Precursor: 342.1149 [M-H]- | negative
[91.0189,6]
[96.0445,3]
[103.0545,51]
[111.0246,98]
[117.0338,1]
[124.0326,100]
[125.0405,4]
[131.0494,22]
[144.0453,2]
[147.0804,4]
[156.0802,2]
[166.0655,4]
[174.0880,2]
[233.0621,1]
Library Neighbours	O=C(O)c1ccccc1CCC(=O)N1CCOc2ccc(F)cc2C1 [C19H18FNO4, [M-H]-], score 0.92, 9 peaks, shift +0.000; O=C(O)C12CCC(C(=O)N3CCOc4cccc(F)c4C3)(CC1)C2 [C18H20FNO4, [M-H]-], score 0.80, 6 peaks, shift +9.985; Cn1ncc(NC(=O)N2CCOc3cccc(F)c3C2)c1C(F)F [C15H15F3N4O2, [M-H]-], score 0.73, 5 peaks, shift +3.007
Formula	C19H18FNO4
Fragments	131.0494 C9H7O-; 125.0405 C7H6FO-; 124.0326 C7H5FO-; 111.0246 C6H4FO-; 103.0545 C8H7-; 96.0445 C5H6NO-; 91.0189 C6H3O-
Smiles	O=C(O)c1ccccc1CCC(=O)N1CCOc2cccc(F)c2C1
Instrument	Bruker timsTOF Pro 2
Collision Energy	60 eV
Ccs	275.4
